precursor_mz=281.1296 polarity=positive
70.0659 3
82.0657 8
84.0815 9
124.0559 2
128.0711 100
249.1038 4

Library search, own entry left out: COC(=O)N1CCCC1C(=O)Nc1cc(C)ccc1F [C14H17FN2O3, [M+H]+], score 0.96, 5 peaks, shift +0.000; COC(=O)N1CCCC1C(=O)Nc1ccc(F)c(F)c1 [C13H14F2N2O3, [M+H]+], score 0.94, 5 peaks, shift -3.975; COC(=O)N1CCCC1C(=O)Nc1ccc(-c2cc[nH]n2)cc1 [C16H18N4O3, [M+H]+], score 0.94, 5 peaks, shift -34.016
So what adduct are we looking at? [M+H]+
Mass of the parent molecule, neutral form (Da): 280.1223
Which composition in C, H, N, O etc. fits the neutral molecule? C14H17FN2O3
Label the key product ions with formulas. 249.1038 C13H14FN2O2+, 128.0711 C6H10NO2+, 84.0815 C5H10N+, 82.0657 C5H8N+, 70.0659 C4H8N+
Proper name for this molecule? methyl 2-[(4-fluoro-2-methylphenyl)carbamoyl]pyrrolidine-1-carboxylate
Compound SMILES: COC(=O)N1CCCC1C(=O)Nc1ccc(F)cc1C
Instrument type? Bruker timsTOF Pro 2
Energy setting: stepped 20/40/60 eV
Collision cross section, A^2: 162.9
